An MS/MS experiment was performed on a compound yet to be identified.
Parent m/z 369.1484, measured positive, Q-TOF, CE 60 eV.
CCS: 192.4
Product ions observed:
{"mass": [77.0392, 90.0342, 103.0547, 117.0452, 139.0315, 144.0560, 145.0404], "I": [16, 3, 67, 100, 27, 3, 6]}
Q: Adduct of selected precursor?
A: [M+H]+
Q: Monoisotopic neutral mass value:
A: 368.1404
Q: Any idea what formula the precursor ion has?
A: C20H22ClN4O+
Q: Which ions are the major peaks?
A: 139.0315 C8H8Cl+, 117.0452 C7H5N2+, 103.0547 C8H7+
Q: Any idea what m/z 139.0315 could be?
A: C8H8Cl+
Q: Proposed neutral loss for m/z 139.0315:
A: C12H14N4O
Q: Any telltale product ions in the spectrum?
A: 77.0392 = phenyl
Q: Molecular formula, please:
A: C20H21ClN4O
Q: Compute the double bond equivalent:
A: 12
Q: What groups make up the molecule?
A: amide, tertiary amine, benzene ring, pyridine, piperazine, aryl chloride
Q: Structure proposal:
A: CC(c1ccc(Cl)cc1)N1CCN(C(=O)c2ccc3cc[nH]c3n2)CC1
